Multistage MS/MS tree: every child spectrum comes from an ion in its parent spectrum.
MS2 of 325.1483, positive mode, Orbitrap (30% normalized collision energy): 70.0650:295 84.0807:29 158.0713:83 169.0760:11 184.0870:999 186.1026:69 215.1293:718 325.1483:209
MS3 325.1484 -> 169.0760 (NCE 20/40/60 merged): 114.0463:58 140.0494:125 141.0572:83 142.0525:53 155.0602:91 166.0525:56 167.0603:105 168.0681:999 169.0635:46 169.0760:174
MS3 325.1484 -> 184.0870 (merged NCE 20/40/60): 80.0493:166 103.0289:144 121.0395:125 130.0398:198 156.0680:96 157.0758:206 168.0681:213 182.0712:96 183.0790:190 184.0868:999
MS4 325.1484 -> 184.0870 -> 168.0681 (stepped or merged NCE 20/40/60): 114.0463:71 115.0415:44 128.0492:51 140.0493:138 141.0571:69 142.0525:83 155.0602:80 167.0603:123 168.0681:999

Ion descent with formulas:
C18H21N4S+ -(C7H12N2S)-> C11H9N2+
C18H21N4S+ -(C7H11NS)-> C11H10N3+ -(H2N)-> C11H8N2+
Which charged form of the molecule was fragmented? [M+H]+. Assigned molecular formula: C18H20N4S. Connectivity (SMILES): N1(C2CCN(c3cccnc3C#N)CC2)CCc2sccc2C1.
